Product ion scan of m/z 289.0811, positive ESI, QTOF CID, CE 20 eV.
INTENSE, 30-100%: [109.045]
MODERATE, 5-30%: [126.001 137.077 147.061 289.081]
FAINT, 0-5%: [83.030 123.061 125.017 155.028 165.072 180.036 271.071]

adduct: [M+H]+
candidate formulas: C15H13FN2OS (+1.9 ppm), C13H18FO2PS (-3.8 ppm), C13H15F2O3P (+3.9 ppm); 50 CHNOPSFCl formulas within 10 ppm
formula: C15H13FN2OS
precursor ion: C15H14FN2OS+
fragments: 147.061 C10H8F+, 126.001 C5H4NOS+, 125.017 C5H5N2S+, 109.045 C7H6F+
diagnostic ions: 109.045 = fluorobenzyl
smiles: C#CCN(Cc1ccc(F)cc1)C(=O)c1csc(C)n1
